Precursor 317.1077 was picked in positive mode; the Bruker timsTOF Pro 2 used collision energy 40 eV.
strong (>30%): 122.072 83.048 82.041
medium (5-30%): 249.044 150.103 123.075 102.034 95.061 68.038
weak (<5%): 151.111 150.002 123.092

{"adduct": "[M+H]+", "candidate_formulas": "C20H13FN2O (-2.4 ppm), C13H10F2N8 (+2.5 ppm), C15H16N4O2S (+3.2 ppm), C12H17F5N2S (-9.0 ppm); 60 CHNOPSFCl formulas within 10 ppm", "formula": "C15H16N4O2S", "fragments": "249.044 C10H9N4O2S+; 150.103 C8H12N3+; 122.072 C6H8N3+; 102.034 C7H4N+; 82.041 C3H4N3+", "smiles": "N#Cc1cccc(S(=O)(=O)N(c2cn[nH]c2)C2CCCC2)c1"}
